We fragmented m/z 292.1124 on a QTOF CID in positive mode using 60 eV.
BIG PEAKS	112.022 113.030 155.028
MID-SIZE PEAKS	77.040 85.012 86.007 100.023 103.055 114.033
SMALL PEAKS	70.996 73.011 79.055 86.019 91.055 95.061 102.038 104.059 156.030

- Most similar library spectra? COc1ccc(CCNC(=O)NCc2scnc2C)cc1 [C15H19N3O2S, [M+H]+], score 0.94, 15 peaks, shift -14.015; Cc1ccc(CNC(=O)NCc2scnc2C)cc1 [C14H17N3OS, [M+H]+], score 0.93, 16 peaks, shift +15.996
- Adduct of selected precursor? [M+H]+
- Neutral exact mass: 291.1041
- Molecular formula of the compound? C14H17N3O2S
- Product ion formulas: 155.028 C6H7N2OS+, 113.030 C5H7NS+, 112.022 C5H6NS+, 103.055 C8H7+, 100.023 C4H6NS+, 91.055 C7H7+, 86.007 C3H4NS+, 77.040 C6H5+
- Candidate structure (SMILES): OCC(NC(=O)NCc1scnc1C)c1ccccc1
